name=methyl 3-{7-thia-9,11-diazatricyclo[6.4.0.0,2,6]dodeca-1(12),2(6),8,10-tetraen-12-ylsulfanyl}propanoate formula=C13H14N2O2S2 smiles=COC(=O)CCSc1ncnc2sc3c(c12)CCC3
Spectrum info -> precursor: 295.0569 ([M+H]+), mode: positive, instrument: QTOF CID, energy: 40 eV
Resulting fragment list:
peak_mz: 87.044; intensity: 7; label: C4H7O2+ / peak_mz: 148.022; intensity: 4 / peak_mz: 149.029; intensity: 2 / peak_mz: 150.037; intensity: 4 / peak_mz: 164.984; intensity: 10 / peak_mz: 175.033; intensity: 16; label: C9H7N2S+ / peak_mz: 182.010; intensity: 17 / peak_mz: 192.990; intensity: 7; label: C8H5N2S2+ / peak_mz: 203.064; intensity: 2 / peak_mz: 207.005; intensity: 7; label: C9H7N2S2+ / peak_mz: 208.012; intensity: 5; label: C9H8N2S2+ / peak_mz: 209.021; intensity: 100; label: C9H9N2S2+ / peak_mz: 211.017; intensity: 11 / peak_mz: 223.036; intensity: 4; label: C10H11N2S2+ / peak_mz: 295.056; intensity: 4; label: C13H15N2O2S2+
CCS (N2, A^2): 166.1
